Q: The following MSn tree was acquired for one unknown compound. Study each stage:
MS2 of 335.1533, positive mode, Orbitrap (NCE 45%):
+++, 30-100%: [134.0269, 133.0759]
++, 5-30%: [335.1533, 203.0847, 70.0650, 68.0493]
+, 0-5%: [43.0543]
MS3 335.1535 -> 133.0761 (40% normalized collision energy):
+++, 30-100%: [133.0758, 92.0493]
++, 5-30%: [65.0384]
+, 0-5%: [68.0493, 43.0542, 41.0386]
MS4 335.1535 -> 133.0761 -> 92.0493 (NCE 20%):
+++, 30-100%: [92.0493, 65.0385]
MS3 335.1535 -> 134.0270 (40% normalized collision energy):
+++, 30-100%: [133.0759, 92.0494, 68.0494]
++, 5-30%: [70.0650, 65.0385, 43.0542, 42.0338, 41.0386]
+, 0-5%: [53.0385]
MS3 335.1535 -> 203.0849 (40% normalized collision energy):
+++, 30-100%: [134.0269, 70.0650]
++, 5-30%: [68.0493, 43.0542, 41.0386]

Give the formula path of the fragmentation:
C16H23N4O2S+ -(C8H14N2O2S)-> C8H9N2+ -(C2H3N)-> C6H6N+
C16H23N4O2S+ -(C12H15N3)-> C4H8NO2S+
C16H23N4O2S+ -(C8H8N2)-> C8H15N2O2S+
Adduct	[M+H]+
Formula	C16H22N4O2S
Smiles	Cc1nc2ccccc2n1C1CCN(S(=O)(=O)N2CCCC2)C1
